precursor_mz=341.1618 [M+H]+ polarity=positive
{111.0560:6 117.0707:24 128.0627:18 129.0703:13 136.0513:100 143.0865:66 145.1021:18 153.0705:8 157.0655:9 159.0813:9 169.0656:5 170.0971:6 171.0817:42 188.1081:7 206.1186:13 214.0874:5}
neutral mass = 340.1535
candidate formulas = C18H20N4O3 (+2.9 ppm), C15H24ClF3N2O (+4.7 ppm), C15H21F5N2O (-8.5 ppm); 48 CHNOPSFCl formulas within 10 ppm
formula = C18H20N4O3
smiles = Cc1nnccc1NC(=O)N1CCC(c2ccccc2C(=O)O)CC1
instrument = Bruker timsTOF Pro 2
collision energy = 40 eV
ccs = 187.9
